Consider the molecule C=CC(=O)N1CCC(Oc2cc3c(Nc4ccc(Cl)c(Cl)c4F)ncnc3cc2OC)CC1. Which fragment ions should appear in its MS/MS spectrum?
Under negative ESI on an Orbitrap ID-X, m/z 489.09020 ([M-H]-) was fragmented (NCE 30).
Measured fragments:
315.96677 28
316.97455 30
329.98254 19
330.99012 16
331.99791 24
399.03979 13
454.05876 13 C22H16Cl2N4O3-
469.08188 100 C23H19Cl2N4O3-
